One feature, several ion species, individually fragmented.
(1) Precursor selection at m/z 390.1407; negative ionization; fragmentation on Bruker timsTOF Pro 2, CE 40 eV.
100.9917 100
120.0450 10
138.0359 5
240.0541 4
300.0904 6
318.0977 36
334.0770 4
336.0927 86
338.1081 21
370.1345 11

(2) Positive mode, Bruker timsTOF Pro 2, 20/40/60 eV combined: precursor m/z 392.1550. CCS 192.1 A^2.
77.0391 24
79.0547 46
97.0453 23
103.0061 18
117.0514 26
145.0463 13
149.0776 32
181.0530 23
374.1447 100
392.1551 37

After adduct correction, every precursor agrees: 391.1480 from 390.1407 as [M-H]-; 391.1477 from 392.1550 as [M+H]+.
Question: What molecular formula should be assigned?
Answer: C17H24ClF2N3O3
Question: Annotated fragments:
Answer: from the [M+H]+ precursor, 374.1447 C17H23ClF2N3O2+, 149.0776 C7H11F2O+, 117.0514 C6H7F2+, 79.0547 C6H7+, 77.0391 C6H5+
Question: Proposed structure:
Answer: COC1(C(=O)NC2CC(Cn3cc(Cl)cn3)CC2O)CCC(F)(F)CC1
